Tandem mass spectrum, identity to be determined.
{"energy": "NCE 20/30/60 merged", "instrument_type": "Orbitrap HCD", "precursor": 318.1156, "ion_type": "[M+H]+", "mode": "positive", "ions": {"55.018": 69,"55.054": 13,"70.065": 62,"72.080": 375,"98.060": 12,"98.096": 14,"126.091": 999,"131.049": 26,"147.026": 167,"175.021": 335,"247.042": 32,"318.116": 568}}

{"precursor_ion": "C17H20NO3S+", "formula": "C17H19NO3S", "rdbe": "9", "smiles": "O=C(CCS(=O)(=O)c1ccc2ccccc2c1)N1CCCC1"}
